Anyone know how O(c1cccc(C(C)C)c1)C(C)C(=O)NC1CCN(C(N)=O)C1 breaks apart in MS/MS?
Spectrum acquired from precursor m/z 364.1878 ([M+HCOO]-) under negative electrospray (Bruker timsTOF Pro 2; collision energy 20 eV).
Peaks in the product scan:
#mz | Relative intensity | assignment
135.081 | 3 | C9H11O-
203.155 | 16 | C13H19N2-
246.161 | 9 | C14H20N3O-
275.176 | 92 | C16H23N2O2-
318.182 | 100 | C17H24N3O3-
